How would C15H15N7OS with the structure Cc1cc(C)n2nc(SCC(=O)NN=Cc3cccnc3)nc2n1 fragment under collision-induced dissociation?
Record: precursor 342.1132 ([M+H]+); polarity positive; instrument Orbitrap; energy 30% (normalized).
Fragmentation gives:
strong (>30%): 193.054 221.049
medium (5-30%): 181.054
weak (<5%): 122.071 211.065 342.113
